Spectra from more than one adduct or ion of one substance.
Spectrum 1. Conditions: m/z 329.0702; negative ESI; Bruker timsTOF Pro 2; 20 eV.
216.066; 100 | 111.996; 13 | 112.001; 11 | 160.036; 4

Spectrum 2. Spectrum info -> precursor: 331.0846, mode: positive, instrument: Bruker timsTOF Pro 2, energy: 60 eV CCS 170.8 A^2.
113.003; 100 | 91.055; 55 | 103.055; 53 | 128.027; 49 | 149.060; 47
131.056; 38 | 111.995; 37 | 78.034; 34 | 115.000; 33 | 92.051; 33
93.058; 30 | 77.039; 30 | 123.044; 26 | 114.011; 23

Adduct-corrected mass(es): 330.0775 from 329.0702 as [M-H]-; 330.0773 from 331.0846 as [M+H]+.
FORMULA	C17H15ClN2O3
FRAGMENTS	from the [M+H]+ precursor, 149.060 C9H9O2+, 113.003 C8HO+, 111.995 C5H3ClN+, 103.055 C8H7+, 91.055 C7H7+
SMILES	c1c(C2CC2NC(=O)c2ccncc2Cl)ccc2c1OCCO2
NAME	3-chloro-N-[2-(2,3-dihydro-1,4-benzodioxin-6-yl)cyclopropyl]pyridine-4-carboxamide
